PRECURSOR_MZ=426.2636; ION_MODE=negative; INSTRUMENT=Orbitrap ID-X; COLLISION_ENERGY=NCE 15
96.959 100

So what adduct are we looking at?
[M+Cl]-
Possible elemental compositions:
C21H45NOS2 (-0.1 ppm), C16H38ClN9 (+0.8 ppm), C21H37N5O2 (-1.3 ppm), C20H41NO6 (+2.1 ppm), C18H38FN5O3 (-4.3 ppm); 6 CHNOPSFCl formulas within 5 ppm
So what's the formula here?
C21H37N5O2
